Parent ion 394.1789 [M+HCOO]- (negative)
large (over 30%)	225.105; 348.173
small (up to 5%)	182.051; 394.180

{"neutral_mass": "349.1802", "candidate_formulas": "C18H24FN3O3 (+1.5 ppm), C13H25ClFN7O (+4.0 ppm), C18H24F5N (-6.3 ppm); 38 CHNOPSFCl formulas within 10 ppm", "formula": "C18H24FN3O3", "smiles": "Cc1noc(C)c1C(C)NC(=O)NCc1ccc(OC(C)C)c(F)c1", "instrument": "Bruker timsTOF Pro 2", "collision_energy": "stepped 20/40/60 eV", "ccs": "197.2"}
